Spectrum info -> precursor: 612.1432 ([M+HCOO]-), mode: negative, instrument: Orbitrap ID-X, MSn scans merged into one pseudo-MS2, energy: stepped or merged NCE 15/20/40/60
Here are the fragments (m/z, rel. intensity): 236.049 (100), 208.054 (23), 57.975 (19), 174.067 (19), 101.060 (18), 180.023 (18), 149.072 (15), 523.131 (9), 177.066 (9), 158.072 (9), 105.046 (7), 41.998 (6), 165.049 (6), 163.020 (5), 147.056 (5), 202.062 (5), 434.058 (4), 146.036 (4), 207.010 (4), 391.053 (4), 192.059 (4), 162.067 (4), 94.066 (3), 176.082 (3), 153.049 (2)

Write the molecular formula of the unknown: C23H29N5O8S2
Class-specific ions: 41.998 = cyanate
Degrees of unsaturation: 12
Name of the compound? Cefcapene pivoxil
Molecular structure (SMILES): Nc1nc(C(=CCC)C(=O)NC2C(=O)N3C(C(=O)OCOC(=O)C(C)(C)C)=C(COC(N)=O)CSC23)cs1
